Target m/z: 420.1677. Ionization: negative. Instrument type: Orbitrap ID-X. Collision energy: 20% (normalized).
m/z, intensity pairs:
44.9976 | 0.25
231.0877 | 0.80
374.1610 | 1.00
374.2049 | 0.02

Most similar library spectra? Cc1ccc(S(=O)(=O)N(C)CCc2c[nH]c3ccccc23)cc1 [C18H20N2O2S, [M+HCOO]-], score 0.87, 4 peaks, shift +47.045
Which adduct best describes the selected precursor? [M+HCOO]-
MolecularFormula: C21H21N5O2
Which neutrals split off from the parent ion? CH2O2 (formic acid from the adduct) to 374.1610
Top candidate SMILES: O=c1c2cnc(N3CCOCC3)nc2ccn1CCc1c[nH]c2ccccc12
